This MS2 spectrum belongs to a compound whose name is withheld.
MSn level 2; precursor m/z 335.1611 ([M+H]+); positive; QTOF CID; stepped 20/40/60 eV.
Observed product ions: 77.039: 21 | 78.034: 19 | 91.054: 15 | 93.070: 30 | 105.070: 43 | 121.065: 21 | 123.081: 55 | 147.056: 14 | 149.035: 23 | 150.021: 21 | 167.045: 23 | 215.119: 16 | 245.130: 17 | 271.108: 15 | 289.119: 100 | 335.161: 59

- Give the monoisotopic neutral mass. 334.1529
- Determine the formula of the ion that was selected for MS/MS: C17H23N2O5+
- Major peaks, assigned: 289.119 C15H17N2O4+; 167.045 C7H7N2O3+; 123.081 C8H11O+; 105.070 C8H9+; 93.070 C7H9+
- What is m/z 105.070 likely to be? C8H9+
- Detected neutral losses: C2H6O (ethanol) to 289.119
- Which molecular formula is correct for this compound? C17H22N2O5
- Sum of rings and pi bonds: 8
- Groups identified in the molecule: carboxylic acid; amide; pyridine
- In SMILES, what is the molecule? CCOC1CC(NC(=O)c2ccnc(C(=O)O)c2)C12CCOCC2
